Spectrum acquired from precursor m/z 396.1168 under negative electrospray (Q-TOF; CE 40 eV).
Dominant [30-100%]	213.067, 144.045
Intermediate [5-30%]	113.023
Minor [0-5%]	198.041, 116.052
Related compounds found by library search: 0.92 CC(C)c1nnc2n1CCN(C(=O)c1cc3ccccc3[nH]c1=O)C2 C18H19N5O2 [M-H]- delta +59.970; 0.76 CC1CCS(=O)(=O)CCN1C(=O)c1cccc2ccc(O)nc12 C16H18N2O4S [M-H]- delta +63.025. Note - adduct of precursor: [M-H]-. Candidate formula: C21H17F2N3O3. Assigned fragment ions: 213.067 C12H9N2O2-; 144.045 C9H6NO-; 113.023 C6H3F2-. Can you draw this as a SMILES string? O=C(c1ccc(F)c(F)c1)N1CCN(C(=O)c2cc3ccccc3c(=O)[nH]2)CC1.
